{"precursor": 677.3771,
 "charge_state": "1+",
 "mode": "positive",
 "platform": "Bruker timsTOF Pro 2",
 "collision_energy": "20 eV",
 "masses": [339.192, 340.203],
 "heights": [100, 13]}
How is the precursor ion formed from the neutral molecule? [2M+H]+. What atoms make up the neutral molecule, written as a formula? C18H22N6O.
